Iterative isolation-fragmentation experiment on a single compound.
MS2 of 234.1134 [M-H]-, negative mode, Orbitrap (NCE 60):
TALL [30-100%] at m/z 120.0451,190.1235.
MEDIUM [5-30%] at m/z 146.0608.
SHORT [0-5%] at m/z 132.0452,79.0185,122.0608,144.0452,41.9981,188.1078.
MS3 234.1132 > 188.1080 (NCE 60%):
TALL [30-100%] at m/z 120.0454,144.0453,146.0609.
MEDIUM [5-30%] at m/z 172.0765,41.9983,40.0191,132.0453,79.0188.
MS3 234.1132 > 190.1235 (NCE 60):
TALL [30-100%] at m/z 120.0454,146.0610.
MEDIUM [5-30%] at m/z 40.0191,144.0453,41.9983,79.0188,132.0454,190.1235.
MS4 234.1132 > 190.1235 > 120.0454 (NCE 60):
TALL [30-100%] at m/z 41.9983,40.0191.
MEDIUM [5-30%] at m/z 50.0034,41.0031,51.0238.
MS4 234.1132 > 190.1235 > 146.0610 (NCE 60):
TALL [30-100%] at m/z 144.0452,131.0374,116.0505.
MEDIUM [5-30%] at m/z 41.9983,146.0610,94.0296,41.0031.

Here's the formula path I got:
C13H16NO3- -(CH2O2)-> C12H14NO-
C13H16NO3- -(CO2)-> C12H16NO- -(C5H10)-> C7H6NO-
C13H16NO3- -(CO2)-> C12H16NO- -(C3H8)-> C9H8NO-
Question: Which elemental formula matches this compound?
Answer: C13H17NO3
Question: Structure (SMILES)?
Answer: CC(C)C1CCc2[nH]c(=O)c(C(=O)O)cc2C1
